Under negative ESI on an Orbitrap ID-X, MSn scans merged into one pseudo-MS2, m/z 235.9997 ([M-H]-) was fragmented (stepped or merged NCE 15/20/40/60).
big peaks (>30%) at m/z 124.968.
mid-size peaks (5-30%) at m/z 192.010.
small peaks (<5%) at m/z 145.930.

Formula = C8H6F3NO2S
Fragments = 192.010 C7H5F3NS-
Groups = carboxylic acid; thiazole; trifluoromethyl
Smiles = O=C(O)c1sc(C2CC2)nc1C(F)(F)F
Name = 2-cyclopropyl-4-(trifluoromethyl)-1,3-thiazole-5-carboxylic acid
